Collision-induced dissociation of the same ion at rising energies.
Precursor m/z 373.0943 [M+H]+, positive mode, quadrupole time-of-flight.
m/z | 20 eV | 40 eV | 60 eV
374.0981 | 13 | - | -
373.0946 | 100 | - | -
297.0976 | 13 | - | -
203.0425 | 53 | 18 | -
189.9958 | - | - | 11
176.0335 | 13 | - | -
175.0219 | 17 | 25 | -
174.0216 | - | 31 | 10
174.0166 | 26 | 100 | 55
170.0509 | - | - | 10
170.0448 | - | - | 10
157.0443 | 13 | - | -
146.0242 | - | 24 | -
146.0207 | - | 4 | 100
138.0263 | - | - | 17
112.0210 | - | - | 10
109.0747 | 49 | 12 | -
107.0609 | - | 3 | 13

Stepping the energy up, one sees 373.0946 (C15H16F3N4O2S+) lose its lead to 146.0207 (C6H3F3N+).
Fragments	297.0976 C13H15F2N4S+, 203.0425 C8H6F3N2O+, 189.9958 C9H4NO2S+, 174.0166 C7H3F3NO+, 146.0207 C6H3F3N+, 109.0747 C6H9N2+, 107.0609 C6H7N2+
Formula	C15H15F3N4O2S
Smiles	Cn1cc(C2CS(=O)CCN2C(=O)c2ccc(C(F)(F)F)nc2)cn1
